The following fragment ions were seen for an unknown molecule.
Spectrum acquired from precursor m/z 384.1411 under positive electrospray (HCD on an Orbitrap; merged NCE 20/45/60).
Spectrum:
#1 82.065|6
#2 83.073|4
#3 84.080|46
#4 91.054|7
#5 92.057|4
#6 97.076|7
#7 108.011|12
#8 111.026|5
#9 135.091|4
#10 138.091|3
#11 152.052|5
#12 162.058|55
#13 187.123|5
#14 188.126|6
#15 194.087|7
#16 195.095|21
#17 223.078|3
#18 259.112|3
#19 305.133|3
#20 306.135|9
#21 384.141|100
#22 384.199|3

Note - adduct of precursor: [M+H-H2O]+
State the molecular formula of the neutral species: C17H27N3O4S2
What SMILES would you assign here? O=C(C1CCN(S(C)(=O)=O)CC1)N1CCN(CC(O)c2cccs2)CC1
